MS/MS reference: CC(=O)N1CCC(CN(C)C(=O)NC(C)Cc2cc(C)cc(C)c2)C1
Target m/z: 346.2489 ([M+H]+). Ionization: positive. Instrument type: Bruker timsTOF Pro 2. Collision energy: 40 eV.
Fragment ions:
**SMALL (below 5%)** 98.0974 [C6H12N+],116.1078,147.1175 [C11H15+]
**MEDIUM (5-30%)** 82.0658 [C5H8N+],119.0862 [C9H11+],126.0921 [C7H12NO+],139.1236 [C8H15N2+],141.1030 [C7H13N2O+]
**LARGE (above 30% of base peak)** 84.0819 [C5H10N+],115.1239 [C6H15N2+],157.1342 [C8H17N2O+]
CCS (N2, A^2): 183.9
